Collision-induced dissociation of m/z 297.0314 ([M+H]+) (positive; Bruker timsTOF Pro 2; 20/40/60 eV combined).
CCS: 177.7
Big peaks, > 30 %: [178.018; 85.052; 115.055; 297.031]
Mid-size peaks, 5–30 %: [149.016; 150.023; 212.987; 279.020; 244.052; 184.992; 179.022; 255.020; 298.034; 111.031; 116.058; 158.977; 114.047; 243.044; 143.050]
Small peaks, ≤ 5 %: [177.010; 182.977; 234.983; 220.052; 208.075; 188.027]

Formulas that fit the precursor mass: C9H10ClF5O3 (+0.9 ppm), C9H9N6O2PS (-1.4 ppm), C10H15Cl2N2O2P (-2.4 ppm), C12H10Cl2N4O (+3.2 ppm), C10H14ClFN2OS2 (+7.1 ppm); 73 CHNOPSFCl formulas within 10 ppm. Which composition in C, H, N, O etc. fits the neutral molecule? C12H10Cl2N4O. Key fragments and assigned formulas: 279.020 C12H9Cl2N4+, 244.052 C12H9ClN4+, 212.987 C10H7Cl2O+, 184.992 C9H7Cl2+, 150.023 C9H7Cl+, 149.016 C9H6Cl+, 115.055 C9H7+, 85.052 C2H5N4+. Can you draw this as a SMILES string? O=C(Nc1nnc[nH]1)C1CC1c1ccc(Cl)c(Cl)c1. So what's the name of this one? 2-(3,4-dichlorophenyl)-N-(4H-1,2,4-triazol-3-yl)cyclopropane-1-carboxamide.
